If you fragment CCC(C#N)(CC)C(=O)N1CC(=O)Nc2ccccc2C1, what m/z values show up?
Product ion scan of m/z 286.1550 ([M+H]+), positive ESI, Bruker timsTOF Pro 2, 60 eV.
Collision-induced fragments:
intense (above 30% of base peak): 106.0659. moderate (5-30%): 77.0396 79.0553 91.0554. faint (below 5%): 118.0655 117.0578 78.0348 80.0503.
